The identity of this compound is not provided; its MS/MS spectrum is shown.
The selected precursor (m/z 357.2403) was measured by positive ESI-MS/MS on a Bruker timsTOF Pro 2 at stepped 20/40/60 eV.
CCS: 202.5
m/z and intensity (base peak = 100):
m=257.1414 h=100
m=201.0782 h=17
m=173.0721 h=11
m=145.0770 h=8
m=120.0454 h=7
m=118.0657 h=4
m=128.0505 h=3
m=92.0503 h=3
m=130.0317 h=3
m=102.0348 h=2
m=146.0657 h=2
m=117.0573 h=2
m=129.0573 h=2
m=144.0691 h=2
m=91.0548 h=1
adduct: [M+H]+
fragments: 257.1414 C14H17N4O+; 201.0782 C10H9N4O+; 173.0721 C10H9N2O+
formula: C19H28N6O
groups: amide, tertiary amine, aniline nitrogen, benzene ring, piperazine
smiles: CN1CCN(C(=O)c2ccc(NCc3cn(C(C)(C)C)nn3)cc2)CC1
name: N-[(1-tert-butyl-1H-1,2,3-triazol-4-yl)methyl]-4-(4-methylpiperazine-1-carbonyl)aniline
